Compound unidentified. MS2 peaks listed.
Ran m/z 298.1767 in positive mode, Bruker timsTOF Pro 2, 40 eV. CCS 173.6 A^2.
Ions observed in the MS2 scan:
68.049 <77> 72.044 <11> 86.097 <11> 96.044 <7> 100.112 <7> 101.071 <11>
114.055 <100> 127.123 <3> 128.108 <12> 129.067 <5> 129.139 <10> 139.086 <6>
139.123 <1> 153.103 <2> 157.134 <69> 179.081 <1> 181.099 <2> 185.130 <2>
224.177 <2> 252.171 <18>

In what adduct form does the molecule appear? [M+H]+
Which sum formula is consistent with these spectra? C14H23N3O4
Give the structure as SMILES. CC(C)CN1CCN(C(=O)C2CCC(C(=O)O)N2)CC1=O
